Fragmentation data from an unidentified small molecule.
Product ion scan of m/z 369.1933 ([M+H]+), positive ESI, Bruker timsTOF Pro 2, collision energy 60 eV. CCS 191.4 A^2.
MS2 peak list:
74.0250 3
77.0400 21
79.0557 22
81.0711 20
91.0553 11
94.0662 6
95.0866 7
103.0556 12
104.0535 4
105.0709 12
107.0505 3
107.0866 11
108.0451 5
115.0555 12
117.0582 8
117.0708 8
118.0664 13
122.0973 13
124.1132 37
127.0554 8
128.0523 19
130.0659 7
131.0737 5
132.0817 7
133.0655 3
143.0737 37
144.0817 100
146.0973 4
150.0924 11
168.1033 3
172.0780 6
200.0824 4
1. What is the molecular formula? C20H24N4O3
2. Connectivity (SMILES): C(C(=O)N1C(C(=O)O)CC2CCCCC21)c1nnn(-c2ccccc2)c1C
3. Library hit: 1-[2-(5-methyl-1-phenyl-1H-1,2,3-triazol-4-yl)acetyl]-octahydro-1H-indole-2-carboxylic acid
